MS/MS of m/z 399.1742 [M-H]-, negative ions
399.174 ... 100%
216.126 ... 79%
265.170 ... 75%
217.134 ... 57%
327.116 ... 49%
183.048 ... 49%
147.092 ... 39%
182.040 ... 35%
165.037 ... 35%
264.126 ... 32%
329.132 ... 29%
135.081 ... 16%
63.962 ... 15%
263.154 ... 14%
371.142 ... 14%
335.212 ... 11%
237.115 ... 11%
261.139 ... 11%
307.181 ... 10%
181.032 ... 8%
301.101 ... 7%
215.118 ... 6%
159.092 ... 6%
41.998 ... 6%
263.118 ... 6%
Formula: C22H28N2O3S
Precursor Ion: C22H27N2O3S-
Smiles: c1(C)cc(C)c(S(=O)(=O)Nc2ccc3c(c2)N(C(=O)C(C)C)CCC3)cc1C
Instrument: Orbitrap ID-X
Collision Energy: 60% (normalized)
